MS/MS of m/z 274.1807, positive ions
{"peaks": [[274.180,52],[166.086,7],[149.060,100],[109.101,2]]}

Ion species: [M+H-H2O]+. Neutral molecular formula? C17H25NO3. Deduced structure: COc1ccc(C(=O)NCC2(O)CCCCCC2)c(C)c1. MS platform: Bruker timsTOF Pro 2. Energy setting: 20 eV. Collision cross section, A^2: 166.5.
